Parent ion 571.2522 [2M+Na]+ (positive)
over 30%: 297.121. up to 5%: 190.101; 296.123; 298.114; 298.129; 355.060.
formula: C15H18N2O3
instrument: Bruker timsTOF Pro 2
collision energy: stepped 20/40/60 eV
ccs: 223.7
